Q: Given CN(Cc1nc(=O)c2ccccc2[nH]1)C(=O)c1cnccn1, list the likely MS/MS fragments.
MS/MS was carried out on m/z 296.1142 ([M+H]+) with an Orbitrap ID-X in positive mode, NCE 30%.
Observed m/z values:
296.1147/0.03 "C15H14N5O2+"
278.1040/1.00 "C15H12N5O+"
253.0722/0.06
237.0774/0.08
189.0898/0.05
177.0662/0.06
159.0554/0.02 "C9H7N2O+"
150.0663/0.19 "C7H8N3O+"
147.0554/0.07 "C8H7N2O+"
129.0447/0.02 "C8H5N2+"
125.0346/0.15
97.0397/0.16
